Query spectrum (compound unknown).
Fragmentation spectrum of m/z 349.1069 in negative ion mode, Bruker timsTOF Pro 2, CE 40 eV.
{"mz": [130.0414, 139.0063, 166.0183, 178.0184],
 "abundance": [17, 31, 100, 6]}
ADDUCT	[M+HCOO]-
FORMULA	C15H17ClN4O
SMILES	O=C(NCCc1cnc2c(Cl)cnn2c1)C1CC=CCC1
